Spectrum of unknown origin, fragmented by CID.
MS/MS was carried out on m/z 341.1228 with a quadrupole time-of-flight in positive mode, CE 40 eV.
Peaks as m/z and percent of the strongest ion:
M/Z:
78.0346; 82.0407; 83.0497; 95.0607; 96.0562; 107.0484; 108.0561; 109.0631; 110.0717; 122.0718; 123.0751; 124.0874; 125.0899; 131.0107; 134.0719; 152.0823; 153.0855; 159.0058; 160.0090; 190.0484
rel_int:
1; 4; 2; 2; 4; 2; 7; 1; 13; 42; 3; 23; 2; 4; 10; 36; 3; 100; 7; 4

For [M+H]+ the neutral molecule weighs 341.1228 - 1.0073 = 340.1155.
The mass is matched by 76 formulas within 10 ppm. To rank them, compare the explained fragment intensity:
C13H20F3N2O3P -2.5 ppm, 100%
C10H13FN10O3 -0.3 ppm, 99%
C8H15F3N10S +0.4 ppm, 99%
C12H16F4N4O3 -1.0 ppm, 99%
C15H15F3N4O2 +2.4 ppm, 98%
The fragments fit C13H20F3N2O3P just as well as C15H15F3N4O2, but the true formula is C15H15F3N4O2 (+2.4 ppm, RDBE 9).
Annotated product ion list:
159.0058 C7H2F3O+, loss of C8H14N4O
152.0823 C7H10N3O+, loss of C8H6F3NO
124.0874 C6H10N3+, loss of C9H6F3NO2
122.0718 C6H8N3+, loss of C9H8F3NO2
110.0717 C5H8N3+, loss of C10H8F3NO2
Substructure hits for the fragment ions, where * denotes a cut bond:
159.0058 *C(=O)c1ccc(F)c(F)c1F
152.0823 *CC1OCCC1c1ncn[nH]1
110.0717 *CCC(*)c1ncn[nH]1
Identified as 2,3,4-trifluoro-N-methyl-N-{[(2S,3S)-3-(1H-1,2,4-triazol-5-yl)oxolan-2-yl]methyl}benzamide (C15H15F3N4O2); SMILES: CN(CC1OCCC1c1ncn[nH]1)C(=O)c1ccc(F)c(F)c1F
